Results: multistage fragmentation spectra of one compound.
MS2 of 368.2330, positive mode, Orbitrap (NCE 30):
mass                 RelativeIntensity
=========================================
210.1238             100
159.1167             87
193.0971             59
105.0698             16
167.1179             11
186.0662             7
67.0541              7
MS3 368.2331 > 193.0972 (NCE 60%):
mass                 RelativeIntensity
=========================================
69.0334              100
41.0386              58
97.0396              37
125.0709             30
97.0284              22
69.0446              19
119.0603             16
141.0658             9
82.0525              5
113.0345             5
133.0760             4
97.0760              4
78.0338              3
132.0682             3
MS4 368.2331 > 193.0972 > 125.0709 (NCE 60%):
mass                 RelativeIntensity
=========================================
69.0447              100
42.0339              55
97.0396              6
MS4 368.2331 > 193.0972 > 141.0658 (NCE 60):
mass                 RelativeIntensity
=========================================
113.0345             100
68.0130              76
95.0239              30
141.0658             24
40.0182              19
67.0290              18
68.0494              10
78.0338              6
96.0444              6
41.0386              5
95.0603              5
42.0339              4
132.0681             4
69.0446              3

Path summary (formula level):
C22H30N3O2+ -(C12H17N)-> C10H13N2O2+ -(C4H4O)-> C6H9N2O+
C22H30N3O2+ -(C12H17N)-> C10H13N2O2+ -(C4H4)-> C6H9N2O2+
1. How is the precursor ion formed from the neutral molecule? [M+H]+
2. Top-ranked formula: C22H29N3O2
3. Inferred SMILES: CCn1ccnc1C1OCCC1C(=O)NC1(c2cccc(C)c2)CCCC1
